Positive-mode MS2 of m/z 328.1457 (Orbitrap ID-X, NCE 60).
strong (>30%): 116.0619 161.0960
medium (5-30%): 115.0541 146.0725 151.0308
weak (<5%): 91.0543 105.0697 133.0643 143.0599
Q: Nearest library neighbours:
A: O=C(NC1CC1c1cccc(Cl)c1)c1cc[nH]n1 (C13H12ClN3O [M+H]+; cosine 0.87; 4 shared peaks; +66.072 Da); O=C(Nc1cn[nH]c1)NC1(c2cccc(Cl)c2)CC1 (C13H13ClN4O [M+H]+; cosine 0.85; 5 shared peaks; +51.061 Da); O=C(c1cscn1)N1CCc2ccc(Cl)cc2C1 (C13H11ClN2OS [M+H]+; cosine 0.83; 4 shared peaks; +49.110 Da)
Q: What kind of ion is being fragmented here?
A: [M+H-H2O]+
Q: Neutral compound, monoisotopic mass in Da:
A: 345.1496
Q: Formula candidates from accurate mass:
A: C9H22F2N7O3P (0.0 ppm), C20H24ClNO2 (-1.6 ppm), C11H17F2N9O2 (+4.8 ppm), C17H25ClFNO3 (-5.0 ppm); 30 CHNOPSFCl formulas within 5 ppm
Q: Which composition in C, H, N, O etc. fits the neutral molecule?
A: C20H24ClNO2
Q: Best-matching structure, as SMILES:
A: CC(C)(C)c1ccc(C(=O)NCCC(O)c2cccc(Cl)c2)cc1
